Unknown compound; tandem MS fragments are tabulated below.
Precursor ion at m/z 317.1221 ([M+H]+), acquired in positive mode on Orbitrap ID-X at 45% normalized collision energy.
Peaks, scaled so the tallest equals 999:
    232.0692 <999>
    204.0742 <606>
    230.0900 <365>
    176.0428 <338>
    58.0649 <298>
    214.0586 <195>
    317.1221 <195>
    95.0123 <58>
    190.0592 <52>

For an [M+H]+ ion, the uncharged species has mass 317.1221 - 1.0073 = 316.1148 Da.
Mass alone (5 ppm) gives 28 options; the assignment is C13H15F3N4O2, error +0.4 ppm, RDBE 7.
Fragment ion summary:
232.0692 C9H9F3N3O+, loss of C4H7NO
214.0586 C9H7F3N3+, loss of C4H9NO2
204.0742 C8H9F3N3+, loss of C5H7NO2
190.0592 C7H7F3N3+, loss of C6H9NO2
176.0428 C6H5F3N3+, loss of C7H11NO2
95.0123 C5H3O2+, loss of C8H13F3N4
58.0649 C3H8N+, loss of C10H8F3N3O2
Best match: N-cyclopropyl-4-[4-(trifluoromethyl)pyrimidin-2-yl]morpholine-2-carboxamide (C13H15F3N4O2), SMILES O=C(NC1CC1)C1CN(c2nccc(C(F)(F)F)n2)CCO1
